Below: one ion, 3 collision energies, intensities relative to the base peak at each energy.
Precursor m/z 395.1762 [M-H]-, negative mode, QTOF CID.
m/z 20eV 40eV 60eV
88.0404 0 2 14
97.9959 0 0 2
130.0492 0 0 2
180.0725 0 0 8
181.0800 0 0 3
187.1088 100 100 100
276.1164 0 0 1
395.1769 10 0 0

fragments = 187.1088 C8H15N2O3-, 88.0404 C3H6NO2-
formula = C18H28N4O4S
smiles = N(C(=O)N1CCOC(CN(C)CC(=O)O)C1)c1ncc(C2CCCCC2)s1
